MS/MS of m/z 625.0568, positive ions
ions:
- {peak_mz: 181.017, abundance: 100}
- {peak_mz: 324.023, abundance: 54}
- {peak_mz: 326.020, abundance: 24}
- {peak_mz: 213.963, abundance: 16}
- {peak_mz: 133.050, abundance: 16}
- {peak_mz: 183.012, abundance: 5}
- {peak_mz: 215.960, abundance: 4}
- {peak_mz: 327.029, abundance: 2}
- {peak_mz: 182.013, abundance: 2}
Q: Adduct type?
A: [2M+Na]+
Q: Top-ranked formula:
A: C13H13ClFNO2S
Q: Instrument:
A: Bruker timsTOF Pro 2
Q: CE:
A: 40 eV
Q: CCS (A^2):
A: 234.6
